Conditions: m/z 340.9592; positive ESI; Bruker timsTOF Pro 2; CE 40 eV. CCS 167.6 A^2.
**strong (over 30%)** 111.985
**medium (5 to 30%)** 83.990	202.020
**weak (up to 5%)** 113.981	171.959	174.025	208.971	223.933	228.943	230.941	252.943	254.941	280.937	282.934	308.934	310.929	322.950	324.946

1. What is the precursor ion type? [M+H]+
2. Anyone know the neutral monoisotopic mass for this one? 339.9517
3. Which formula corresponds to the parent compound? C12H9BrN2O3S
4. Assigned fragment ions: 202.020 C10H6N2OS+, 174.025 C9H6N2S+, 111.985 C4H2NOS+, 83.990 C3H2NS+
5. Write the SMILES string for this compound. COC(=O)c1cc(NC(=O)c2cscn2)ccc1Br
